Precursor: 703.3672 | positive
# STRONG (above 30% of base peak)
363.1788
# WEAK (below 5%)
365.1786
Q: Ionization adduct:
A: [2M+Na]+
Q: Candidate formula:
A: C19H24N4O2
Q: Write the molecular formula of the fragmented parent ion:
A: C38H48N8NaO4+
Q: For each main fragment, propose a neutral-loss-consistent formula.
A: 363.1788 C19H24N4NaO2+
Q: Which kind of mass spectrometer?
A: Bruker timsTOF Pro 2
Q: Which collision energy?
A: 20 eV
Q: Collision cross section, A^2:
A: 252.9
